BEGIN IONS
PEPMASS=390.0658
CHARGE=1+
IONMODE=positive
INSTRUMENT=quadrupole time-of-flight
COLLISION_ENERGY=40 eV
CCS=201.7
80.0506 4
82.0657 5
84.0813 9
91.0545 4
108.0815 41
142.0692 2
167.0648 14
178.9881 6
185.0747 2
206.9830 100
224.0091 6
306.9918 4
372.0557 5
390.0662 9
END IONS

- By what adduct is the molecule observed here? [M+H]+
- Neutral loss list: H2O (water) to 372.0557
- Which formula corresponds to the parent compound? C16H15ClF3N3OS
- Tentative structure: O=C(Nc1ncc(C2CCNCC2)s1)c1cc(C(F)(F)F)ccc1Cl
